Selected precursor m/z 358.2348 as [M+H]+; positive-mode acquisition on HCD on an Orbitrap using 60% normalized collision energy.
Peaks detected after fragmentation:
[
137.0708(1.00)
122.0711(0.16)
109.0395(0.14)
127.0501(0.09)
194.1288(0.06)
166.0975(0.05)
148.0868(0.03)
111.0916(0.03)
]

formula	C18H27N7O
smiles	CCn1nc(C)cc1C(=O)NCCCN1CCN(c2ncccn2)CC1
